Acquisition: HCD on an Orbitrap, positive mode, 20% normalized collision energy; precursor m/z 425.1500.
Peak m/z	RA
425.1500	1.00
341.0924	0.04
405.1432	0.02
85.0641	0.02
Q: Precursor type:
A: [M+H]+
Q: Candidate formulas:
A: C15H31ClFO8P (-0.4 ppm), C21H23F3N2O2S (-1.2 ppm), C24H22F2N2OS (+1.5 ppm), C17H26ClFN2O7 (+3.5 ppm), C20H22F2N2O6 (-4.4 ppm); 108 CHNOPSFCl formulas within 5 ppm
Q: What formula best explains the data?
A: C21H23F3N2O2S
Q: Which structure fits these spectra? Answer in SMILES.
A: O=c1nc(SCc2ccc(C(F)(F)F)cc2)c2c(n1CC1CCCO1)CCCC2
